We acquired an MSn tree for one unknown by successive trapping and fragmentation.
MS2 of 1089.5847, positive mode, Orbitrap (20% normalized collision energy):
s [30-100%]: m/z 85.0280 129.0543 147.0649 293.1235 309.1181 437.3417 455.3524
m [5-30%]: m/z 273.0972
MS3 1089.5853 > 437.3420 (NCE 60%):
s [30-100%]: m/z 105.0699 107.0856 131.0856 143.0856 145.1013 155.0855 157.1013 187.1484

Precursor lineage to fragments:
C54H89O22+ -(C24H44O20)-> C30H45O2+
adduct: [M+H]+
formula: C54H88O22
smiles: CC1OC(OC2C(CO)OC(OC3C(O)C(CO)OC(OC4CCC5(C)C(CCC6(C)C5C=CC57OCC8(CCC(C)(C)CC85)C(O)CC67C)C4(C)CO)C3OC3OC(C)C(O)C(O)C3O)C(O)C2O)C(O)C(O)C1O
